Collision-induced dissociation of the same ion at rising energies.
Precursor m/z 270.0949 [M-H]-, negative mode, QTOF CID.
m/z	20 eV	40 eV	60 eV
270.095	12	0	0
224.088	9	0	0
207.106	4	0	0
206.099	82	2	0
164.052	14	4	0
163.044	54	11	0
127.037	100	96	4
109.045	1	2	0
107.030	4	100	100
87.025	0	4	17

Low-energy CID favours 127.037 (C7H5F2-), whereas high-energy CID favours 107.030 (C7H4F-).
Fragments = 206.099 C12H13FNO-; 164.052 C9H7FNO-; 163.044 C9H6FNO-; 127.037 C7H5F2-; 107.030 C7H4F-; 87.025 C7H3-
Formula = C13H15F2NO3
Smiles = CCCN(CC(=O)O)C(=O)c1cc(F)c(C)cc1F
